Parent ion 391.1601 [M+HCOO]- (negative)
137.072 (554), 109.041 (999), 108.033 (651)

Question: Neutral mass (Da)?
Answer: 346.1617
Question: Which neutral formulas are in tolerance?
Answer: C15H21F3N4O2 (+0.7 ppm), C10H19FN10O3 (-1.9 ppm), C11H23N8O3P (-3.4 ppm), C12H28ClFN4O2S (+3.9 ppm); 57 CHNOPSFCl formulas within 10 ppm
Question: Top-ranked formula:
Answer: C15H21F3N4O2
Question: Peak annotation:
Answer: 137.072 C7H9N2O-, 109.041 C5H5N2O-, 108.033 C5H4N2O-
Question: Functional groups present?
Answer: tertiary amine; urea; pyridine; pyrrolidine; trifluoromethyl
Question: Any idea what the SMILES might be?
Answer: CCOc1ncccc1NC(=O)NCC1CCN(CC(F)(F)F)C1
Question: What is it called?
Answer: 1-(2-ethoxypyridin-3-yl)-3-{[1-(2,2,2-trifluoroethyl)pyrrolidin-3-yl]methyl}urea
Question: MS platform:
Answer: Bruker timsTOF Pro 2
Question: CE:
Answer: 40 eV
Question: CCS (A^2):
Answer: 190.1
